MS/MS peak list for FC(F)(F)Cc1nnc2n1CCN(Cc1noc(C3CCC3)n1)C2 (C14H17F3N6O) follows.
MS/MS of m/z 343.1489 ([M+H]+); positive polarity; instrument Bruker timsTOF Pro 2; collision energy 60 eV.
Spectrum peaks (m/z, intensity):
mz:90.0151 ab:11
mz:96.0247 ab:25
mz:110.0216 ab:30
mz:121.0760 ab:14 = C7H9N2+
mz:123.0356 ab:16
mz:124.0563 ab:10
mz:151.0670 ab:23
mz:163.0483 ab:20 = C6H6F3N2+
mz:171.0735 ab:100
mz:178.0570 ab:10 = C6H7F3N3+
mz:191.0570 ab:12
mz:191.0797 ab:13
